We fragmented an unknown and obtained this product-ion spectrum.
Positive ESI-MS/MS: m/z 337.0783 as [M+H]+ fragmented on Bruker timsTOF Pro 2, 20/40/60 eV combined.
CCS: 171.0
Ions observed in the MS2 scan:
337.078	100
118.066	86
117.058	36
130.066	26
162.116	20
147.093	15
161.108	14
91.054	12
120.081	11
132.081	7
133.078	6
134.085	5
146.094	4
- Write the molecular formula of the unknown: C16H17ClN2O2S
- Predicted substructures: tertiary amine, aniline nitrogen, sulfonamide, benzene ring, aryl chloride
- What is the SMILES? CN1CCN(S(=O)(=O)c2cccc(Cl)c2)c2ccccc2C1
